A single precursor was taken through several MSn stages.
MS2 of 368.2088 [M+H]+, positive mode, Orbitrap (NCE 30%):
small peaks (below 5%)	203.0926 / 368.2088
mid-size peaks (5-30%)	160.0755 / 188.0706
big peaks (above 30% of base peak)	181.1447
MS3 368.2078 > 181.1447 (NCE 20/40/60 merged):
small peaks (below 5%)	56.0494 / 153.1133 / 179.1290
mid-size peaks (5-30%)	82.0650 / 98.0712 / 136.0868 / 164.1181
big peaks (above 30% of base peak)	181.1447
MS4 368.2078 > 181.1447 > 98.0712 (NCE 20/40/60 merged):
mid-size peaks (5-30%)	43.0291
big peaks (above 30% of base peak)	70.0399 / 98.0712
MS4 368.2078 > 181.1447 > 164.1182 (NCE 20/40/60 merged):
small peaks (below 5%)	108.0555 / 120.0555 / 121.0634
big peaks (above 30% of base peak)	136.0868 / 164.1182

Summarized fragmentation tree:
C20H26N5O2+ -(C11H9NO2)-> C9H17N4+ -(C5H9N)-> C4H8N3+
C20H26N5O2+ -(C11H9NO2)-> C9H17N4+ -(H3N)-> C9H14N3+
{"formula": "C20H25N5O2", "smiles": "CCn1cnnc1C1CCN(C(=O)Cc2c[nH]c3ccc(OC)cc23)CC1"}
